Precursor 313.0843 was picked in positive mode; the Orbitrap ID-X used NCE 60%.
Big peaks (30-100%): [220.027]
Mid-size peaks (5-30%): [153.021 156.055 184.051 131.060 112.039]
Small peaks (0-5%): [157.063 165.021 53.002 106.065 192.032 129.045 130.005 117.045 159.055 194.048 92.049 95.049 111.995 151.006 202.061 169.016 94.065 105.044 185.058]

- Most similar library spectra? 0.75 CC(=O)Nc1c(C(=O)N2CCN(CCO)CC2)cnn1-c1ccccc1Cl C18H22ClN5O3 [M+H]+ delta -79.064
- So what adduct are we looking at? [M+H]+
- Top-ranked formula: C16H13ClN4O
- Proposed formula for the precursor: C16H14ClN4O+
- Which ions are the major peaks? 220.027 C10H7ClN3O+; 184.051 C10H6N3O+; 156.055 C9H6N3+
- Structure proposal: Cc1c(C(=O)Nc2ccccc2)cnn1-c1cccnc1Cl
